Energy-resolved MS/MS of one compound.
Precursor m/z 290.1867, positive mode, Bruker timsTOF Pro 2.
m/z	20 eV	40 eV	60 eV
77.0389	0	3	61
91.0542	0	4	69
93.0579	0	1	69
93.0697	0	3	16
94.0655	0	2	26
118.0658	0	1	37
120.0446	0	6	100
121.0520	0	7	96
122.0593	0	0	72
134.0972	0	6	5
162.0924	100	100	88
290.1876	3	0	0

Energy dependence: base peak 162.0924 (C10H12NO+) at low CE -> 120.0446 (C7H6NO+) at high CE.
Adduct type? [M+H]+. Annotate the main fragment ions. 162.0924 C10H12NO+; 122.0593 C7H8NO+; 121.0520 C7H7NO+; 120.0446 C7H6NO+; 118.0658 C8H8N+; 94.0655 C6H8N+; 93.0579 C6H7N+; 91.0542 C7H7+. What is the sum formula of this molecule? C16H23N3O2. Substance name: 2-[1-(1-cyclopropyl-2,5-dimethyl-1H-pyrrole-3-carbonyl)pyrrolidin-3-yl]acetamide. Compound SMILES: Cc1cc(C(=O)N2CCC(CC(N)=O)C2)c(C)n1C1CC1.
